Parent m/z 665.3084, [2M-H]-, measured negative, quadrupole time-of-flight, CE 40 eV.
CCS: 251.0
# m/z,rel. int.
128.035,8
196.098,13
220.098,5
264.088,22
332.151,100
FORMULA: C18H23NO5
SMILES: COc1cccc(CNC(=O)C2CC2C(=O)O)c1OC1CCCC1
